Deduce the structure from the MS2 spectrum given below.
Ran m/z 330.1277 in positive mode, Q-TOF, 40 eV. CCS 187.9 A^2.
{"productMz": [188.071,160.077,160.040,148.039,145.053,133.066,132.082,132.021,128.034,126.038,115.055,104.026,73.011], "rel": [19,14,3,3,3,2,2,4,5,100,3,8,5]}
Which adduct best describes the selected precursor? [M+H]+
Molecular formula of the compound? C17H19N3O2S
Connectivity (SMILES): Cc1csc(CCNC(=O)c2ccc(C(=O)NC3CC3)cc2)n1
